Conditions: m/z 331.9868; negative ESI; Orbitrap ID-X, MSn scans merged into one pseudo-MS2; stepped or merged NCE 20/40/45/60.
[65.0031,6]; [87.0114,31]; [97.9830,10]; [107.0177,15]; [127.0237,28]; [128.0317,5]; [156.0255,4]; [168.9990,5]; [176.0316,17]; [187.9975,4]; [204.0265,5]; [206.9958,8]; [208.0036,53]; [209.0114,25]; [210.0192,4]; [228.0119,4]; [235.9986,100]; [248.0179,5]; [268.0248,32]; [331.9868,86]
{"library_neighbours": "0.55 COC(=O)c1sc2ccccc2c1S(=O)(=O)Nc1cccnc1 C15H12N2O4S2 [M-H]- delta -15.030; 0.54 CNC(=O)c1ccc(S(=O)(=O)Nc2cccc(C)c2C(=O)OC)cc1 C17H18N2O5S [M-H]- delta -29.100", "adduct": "[M-H]-", "candidate_formulas": "C12H9F2NO4S2 (-0.1 ppm), C14H7NO7S (-0.7 ppm), C9H6Cl2FN7O2 (-1.0 ppm), C13H5FN3O5P (-3.0 ppm); 42 CHNOPSFCl formulas within 5 ppm", "formula": "C12H9F2NO4S2", "fragments": "128.0317 C6H4F2N-; 97.9830 C4H2OS-; 87.0114 C6HN-", "rdbe": "8", "name": "methyl 3-[(2,5-difluorophenyl)sulfamoyl]thiophene-2-carboxylate", "smiles": "c1(F)ccc(F)cc1NS(=O)(=O)c1ccsc1C(=O)OC"}
